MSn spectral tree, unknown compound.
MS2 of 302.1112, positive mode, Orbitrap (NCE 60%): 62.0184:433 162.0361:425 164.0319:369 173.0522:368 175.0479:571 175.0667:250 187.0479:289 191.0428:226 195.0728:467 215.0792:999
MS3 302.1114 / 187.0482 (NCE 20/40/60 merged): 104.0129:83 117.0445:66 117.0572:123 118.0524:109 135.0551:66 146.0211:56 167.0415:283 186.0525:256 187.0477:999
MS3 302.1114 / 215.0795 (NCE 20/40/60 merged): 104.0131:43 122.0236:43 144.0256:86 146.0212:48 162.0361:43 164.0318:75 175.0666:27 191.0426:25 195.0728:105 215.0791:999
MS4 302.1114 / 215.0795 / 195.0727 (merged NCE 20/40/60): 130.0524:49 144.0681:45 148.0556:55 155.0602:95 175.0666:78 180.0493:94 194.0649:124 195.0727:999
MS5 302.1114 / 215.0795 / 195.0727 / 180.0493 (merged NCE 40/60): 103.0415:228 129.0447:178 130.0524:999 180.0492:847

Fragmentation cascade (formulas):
C13H15F3N3O2+, minus C5H9NO2 gives C8H6F3N2+
C13H15F3N3O2+, minus C3H5NO2 gives C10H10F3N2+, minus FH gives C10H9F2N2+, minus CH3 gives C9H6F2N2+
- Ion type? [M+H]+
- Which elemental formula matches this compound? C13H14F3N3O2
- Proposed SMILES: O=C1OCCN1C1CCN(c2cccc(C(F)(F)F)n2)C1
